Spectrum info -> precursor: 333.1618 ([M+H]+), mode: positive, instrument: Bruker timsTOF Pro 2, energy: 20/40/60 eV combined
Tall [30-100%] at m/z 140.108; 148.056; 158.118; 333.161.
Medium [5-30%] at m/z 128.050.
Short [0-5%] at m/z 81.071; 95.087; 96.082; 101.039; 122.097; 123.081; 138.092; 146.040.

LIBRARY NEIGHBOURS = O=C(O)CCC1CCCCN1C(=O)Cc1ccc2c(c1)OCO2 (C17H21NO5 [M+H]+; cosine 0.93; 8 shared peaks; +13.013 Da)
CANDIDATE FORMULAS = C11H21FN8OS (+0.7 ppm), C18H21FN2O3 (+2.7 ppm), C18H21F5 (-5.5 ppm); 53 CHNOPSFCl formulas within 10 ppm
FORMULA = C18H21FN2O3
FRAGMENTS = 158.118 C8H16NO2+; 148.056 C9H7FN+; 140.108 C8H14NO+
NAME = 3-{1-[2-(6-fluoro-1H-indol-3-yl)acetyl]piperidin-2-yl}propanoic acid
SMILES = O=C(O)CCC1CCCCN1C(=O)Cc1c[nH]c2cc(F)ccc12
